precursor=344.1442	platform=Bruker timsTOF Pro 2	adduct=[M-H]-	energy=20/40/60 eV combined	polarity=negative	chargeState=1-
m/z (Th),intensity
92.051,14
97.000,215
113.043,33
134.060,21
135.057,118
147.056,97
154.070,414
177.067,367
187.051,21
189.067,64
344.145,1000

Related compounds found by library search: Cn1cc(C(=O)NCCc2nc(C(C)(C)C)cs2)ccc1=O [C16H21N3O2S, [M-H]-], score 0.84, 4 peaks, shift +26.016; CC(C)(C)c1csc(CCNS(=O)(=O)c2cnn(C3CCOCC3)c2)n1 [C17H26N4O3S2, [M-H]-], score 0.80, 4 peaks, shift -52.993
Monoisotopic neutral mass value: 345.1511
Formula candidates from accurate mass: C18H23N3O2S (+1.1 ppm), C10H19N9O5 (+1.6 ppm), C15H22ClF2N5 (-4.9 ppm), C10H19F4N7O2 (-6.3 ppm); 56 CHNOPSFCl formulas within 10 ppm
Formula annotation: C18H23N3O2S
Parent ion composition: C18H22N3O2S-
For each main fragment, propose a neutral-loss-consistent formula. 177.067 C9H9N2O2-, 154.070 C8H12NS-, 147.056 C8H7N2O-, 135.057 C7H7N2O-, 97.000 C4H3NS-
Suggested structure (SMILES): c1ccc(NC(C)=O)cc1C(=O)NCCc1nc(C(C)(C)C)cs1
